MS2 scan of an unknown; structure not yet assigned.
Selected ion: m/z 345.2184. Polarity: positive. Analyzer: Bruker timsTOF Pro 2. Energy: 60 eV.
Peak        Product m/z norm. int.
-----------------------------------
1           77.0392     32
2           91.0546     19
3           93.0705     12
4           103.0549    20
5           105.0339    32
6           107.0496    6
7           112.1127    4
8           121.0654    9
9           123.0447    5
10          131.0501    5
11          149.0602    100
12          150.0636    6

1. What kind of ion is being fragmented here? [M+H]+
2. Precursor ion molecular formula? C20H29N2O3+
3. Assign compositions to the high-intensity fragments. 149.0602 C9H9O2+; 105.0339 C7H5O+; 103.0549 C8H7+; 91.0546 C7H7+; 77.0392 C6H5+
4. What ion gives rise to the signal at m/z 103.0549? C8H7+
5. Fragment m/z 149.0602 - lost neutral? C11H20N2O
6. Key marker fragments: 91.0546 = benzyl/tropylium; 77.0392 = phenyl
7. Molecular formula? C20H28N2O3
8. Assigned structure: CCC1CN(C(=O)C2CC2)CCC1NCc1cccc2c1OCCO2
